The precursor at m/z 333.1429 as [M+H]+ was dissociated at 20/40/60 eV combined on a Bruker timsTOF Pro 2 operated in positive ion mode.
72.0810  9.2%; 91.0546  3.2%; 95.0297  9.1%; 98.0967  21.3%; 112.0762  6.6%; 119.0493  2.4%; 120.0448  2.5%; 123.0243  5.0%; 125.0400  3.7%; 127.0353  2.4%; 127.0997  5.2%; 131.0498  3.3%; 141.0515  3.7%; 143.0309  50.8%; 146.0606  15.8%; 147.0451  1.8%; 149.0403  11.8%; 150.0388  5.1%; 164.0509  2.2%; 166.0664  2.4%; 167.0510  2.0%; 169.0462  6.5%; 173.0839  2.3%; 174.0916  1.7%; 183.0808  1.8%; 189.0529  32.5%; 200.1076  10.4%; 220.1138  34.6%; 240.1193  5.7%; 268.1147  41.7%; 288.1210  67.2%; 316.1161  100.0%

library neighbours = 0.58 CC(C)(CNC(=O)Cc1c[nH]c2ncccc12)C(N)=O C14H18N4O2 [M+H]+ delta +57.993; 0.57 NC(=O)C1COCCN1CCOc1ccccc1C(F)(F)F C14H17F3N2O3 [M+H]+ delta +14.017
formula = C15H19F3N2O3
fragments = 316.1161 C15H17F3NO3+, 288.1210 C14H17F3NO2+, 268.1147 C14H16F2NO2+
smiles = CC(Oc1ccccc1C(F)(F)F)C(=O)NCC(C)(C)C(N)=O
